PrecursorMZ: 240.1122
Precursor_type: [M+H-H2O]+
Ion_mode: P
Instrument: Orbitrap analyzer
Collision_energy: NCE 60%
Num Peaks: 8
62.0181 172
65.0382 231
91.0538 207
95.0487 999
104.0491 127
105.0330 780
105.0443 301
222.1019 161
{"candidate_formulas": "C11H19ClF3N (-1.3 ppm), C9H15F4N3O (+1.4 ppm), C14H15N3O2 (-3.7 ppm); 8 CHNOPSFCl formulas within 5 ppm", "formula": "C14H15N3O2", "smiles": "O=C(Nc1cc(C2CCCO2)n[nH]1)c1ccccc1"}
